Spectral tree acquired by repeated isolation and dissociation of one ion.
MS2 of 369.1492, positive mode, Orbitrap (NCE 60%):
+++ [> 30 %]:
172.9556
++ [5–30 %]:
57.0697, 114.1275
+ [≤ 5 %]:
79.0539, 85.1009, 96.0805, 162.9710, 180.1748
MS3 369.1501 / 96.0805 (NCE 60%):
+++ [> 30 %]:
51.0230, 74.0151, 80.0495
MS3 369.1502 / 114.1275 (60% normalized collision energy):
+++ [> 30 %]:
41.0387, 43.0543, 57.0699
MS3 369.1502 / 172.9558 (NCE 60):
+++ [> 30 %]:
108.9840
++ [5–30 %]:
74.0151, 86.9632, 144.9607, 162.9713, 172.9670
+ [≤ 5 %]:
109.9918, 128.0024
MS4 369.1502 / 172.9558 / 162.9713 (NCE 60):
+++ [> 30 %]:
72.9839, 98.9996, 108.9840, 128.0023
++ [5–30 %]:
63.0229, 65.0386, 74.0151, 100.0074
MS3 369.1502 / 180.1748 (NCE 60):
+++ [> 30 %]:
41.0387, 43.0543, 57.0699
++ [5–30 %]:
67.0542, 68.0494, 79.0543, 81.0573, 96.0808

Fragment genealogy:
C19H27Cl2N2O+, minus C13H17Cl2NO gives C6H10N+
C19H27Cl2N2O+, minus C12H11Cl2NO gives C7H16N+
C19H27Cl2N2O+, minus C12H24N2 gives C7H3Cl2O+
C19H27Cl2N2O+, minus C7H5Cl2NO gives C12H22N+
Q: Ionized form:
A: [M+H]+
Q: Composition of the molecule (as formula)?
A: C19H26Cl2N2O
Q: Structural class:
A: Benzoic acids and derivatives
Q: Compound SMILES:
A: CC(C)(C)CCN1CC2C(CNC(=O)c3cc(Cl)cc(Cl)c3)C2C1
